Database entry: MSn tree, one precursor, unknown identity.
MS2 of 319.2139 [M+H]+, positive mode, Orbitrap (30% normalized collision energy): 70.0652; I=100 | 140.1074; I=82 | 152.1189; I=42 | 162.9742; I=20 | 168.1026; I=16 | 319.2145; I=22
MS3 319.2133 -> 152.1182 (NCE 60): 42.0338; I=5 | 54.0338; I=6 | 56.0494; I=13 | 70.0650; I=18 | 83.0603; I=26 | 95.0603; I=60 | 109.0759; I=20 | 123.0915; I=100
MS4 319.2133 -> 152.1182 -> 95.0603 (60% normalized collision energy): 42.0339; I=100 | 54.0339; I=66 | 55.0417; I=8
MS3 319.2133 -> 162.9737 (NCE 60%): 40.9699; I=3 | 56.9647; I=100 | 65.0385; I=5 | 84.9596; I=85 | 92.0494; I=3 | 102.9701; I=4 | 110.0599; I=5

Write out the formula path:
C17H27N4O2+ -(C9H13NO2)-> C8H14N3+ -(C3H7N)-> C5H7N2+
1. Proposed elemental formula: C17H26N4O2
2. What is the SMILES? CCCC(=O)N1CCCC1C(=O)N1CCC(c2nccn2C)C1
